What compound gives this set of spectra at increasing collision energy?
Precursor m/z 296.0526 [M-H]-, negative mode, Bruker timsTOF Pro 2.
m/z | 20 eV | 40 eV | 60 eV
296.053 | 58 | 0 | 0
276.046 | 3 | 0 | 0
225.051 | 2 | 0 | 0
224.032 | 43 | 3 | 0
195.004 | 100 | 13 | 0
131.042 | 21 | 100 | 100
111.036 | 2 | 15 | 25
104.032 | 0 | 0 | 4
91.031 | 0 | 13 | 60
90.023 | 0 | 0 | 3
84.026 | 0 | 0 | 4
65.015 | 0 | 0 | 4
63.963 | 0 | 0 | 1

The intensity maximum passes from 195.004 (C5H5F2N2O2S-) at low energy to 131.042 (C5H5F2N2-) at high energy.
FRAGMENTS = 224.032 C6H8F2N3O2S-; 195.004 C5H5F2N2O2S-; 131.042 C5H5F2N2-; 111.036 C5H4FN2-; 91.031 C5H3N2-
FORMULA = C9H13F2N3O4S
SMILES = CC(C(=O)O)N(C)S(=O)(=O)c1cnn(CC(F)F)c1
